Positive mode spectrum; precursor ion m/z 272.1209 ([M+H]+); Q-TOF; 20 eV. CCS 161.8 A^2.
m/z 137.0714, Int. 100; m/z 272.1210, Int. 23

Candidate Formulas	C12H15F2N3O2 (+1.4 ppm), C10H20F2NO3P (-4.7 ppm), C7H18FN5O3S (+8.1 ppm); 17 CHNOPSFCl formulas within 10 ppm
Formula	C12H15F2N3O2
Groups	amide; pyrazole
Smiles	N(Cc1cc2n(n1)CCCO2)C(=O)C1CC1C(F)F
